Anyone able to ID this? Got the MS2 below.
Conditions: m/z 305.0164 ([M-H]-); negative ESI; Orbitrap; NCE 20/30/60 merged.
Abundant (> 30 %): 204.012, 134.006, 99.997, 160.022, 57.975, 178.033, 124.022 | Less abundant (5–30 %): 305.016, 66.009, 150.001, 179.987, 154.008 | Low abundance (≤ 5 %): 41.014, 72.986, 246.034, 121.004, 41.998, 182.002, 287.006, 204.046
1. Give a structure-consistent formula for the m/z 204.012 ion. C10H6NO2S-
2. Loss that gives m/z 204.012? C2H3N3S
3. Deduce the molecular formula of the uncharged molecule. C12H10N4O2S2
4. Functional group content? amide; lactam; thioether; benzene ring
5. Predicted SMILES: O=C(CC1Sc2ccccc2NC1=O)Nc1nncs1
